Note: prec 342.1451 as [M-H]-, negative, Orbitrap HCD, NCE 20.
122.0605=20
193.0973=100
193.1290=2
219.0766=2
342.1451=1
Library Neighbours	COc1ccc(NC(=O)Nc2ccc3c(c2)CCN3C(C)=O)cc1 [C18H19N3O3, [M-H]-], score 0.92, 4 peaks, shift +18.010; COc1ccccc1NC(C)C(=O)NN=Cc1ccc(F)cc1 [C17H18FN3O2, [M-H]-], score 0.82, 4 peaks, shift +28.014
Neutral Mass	343.1532
Candidate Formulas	C10H25N5O6S (-0.5 ppm), C12H22N7O3P (+0.6 ppm), C15H25ClF3NO2 (-0.6 ppm), C12H30N3O2PS2 (+2.0 ppm), C18H21N3O4 (-2.4 ppm); 24 CHNOPSFCl formulas within 5 ppm
Formula	C18H21N3O4
Fragments	122.0605 C7H8NO-
Smiles	N(C(=O)Nc1cc(C(=O)OCC)c(C)nc1C)c1cccc(OC)c1
